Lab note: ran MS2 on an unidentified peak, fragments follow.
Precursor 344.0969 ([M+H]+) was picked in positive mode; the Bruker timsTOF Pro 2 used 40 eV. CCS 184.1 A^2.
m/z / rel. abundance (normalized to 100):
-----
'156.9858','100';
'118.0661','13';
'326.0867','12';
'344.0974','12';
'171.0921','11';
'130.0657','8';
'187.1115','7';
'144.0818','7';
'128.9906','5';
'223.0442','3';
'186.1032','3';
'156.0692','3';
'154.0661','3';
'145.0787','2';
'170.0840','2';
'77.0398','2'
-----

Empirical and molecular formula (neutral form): C18H15ClFN3O. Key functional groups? amide, benzene ring, pyrazole, aryl fluoride, aryl chloride. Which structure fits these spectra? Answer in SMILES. Cc1nn(-c2ccccc2)c(C)c1NC(=O)c1ccc(Cl)cc1F.
